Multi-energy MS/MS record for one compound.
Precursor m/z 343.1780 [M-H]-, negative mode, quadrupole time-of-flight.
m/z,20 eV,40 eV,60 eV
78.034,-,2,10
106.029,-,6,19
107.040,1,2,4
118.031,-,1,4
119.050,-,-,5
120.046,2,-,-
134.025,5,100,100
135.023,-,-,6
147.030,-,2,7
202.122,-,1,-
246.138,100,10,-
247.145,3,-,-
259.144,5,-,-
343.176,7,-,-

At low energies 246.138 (C14H18N2O2-) dominates the spectrum; 134.025 (C7H4NO2-) does so at high energies.
Fragments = 246.138 C14H18N2O2-; 134.025 C7H4NO2-; 106.029 C6H4NO-; 78.034 C5H4N-
Formula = C18H24N4O3
Smiles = Cc1noc(COc2ccc(NC(=O)CCC3CCNCC3)cc2)n1
